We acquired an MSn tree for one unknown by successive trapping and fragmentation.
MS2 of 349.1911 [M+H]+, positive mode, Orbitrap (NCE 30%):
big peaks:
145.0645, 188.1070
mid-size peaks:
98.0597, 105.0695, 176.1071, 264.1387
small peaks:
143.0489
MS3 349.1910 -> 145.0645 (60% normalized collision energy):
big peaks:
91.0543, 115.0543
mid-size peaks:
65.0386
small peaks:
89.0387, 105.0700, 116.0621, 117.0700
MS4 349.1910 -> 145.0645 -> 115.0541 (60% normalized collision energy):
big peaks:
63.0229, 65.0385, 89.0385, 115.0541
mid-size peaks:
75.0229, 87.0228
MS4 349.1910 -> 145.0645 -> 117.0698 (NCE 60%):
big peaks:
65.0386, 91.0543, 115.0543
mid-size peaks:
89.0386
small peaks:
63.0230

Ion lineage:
C22H25N2O2+ -(C12H16N2O)-> C10H9O+ -(CH2O)-> C9H7+
C22H25N2O2+ -(C12H16N2O)-> C10H9O+ -(CO)-> C9H9+
Q: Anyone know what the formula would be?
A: C22H24N2O2
Q: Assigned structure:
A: O=C(NCc1ccc(CN2CCCC2=O)cc1)c1cccc2c1CCC2
